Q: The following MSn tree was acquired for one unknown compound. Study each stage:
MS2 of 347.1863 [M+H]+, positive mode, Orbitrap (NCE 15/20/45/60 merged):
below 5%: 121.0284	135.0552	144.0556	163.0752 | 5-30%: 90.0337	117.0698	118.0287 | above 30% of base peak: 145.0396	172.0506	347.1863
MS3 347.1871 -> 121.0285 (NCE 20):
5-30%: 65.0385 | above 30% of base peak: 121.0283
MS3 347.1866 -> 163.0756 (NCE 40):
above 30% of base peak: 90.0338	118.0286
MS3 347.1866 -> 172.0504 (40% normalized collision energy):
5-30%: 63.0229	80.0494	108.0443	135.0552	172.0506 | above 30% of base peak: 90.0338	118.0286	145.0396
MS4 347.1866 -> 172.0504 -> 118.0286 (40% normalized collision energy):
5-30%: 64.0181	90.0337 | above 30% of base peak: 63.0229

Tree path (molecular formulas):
C21H23N4O+ -(C12H17N)-> C9H6N3O+ -(C2H2N2)-> C7H4NO+
MolecularFormula: C21H22N4O. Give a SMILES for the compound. CC1(c2ccccc2)CCN(C(=O)c2ccc(-n3cncn3)cc2)CC1.
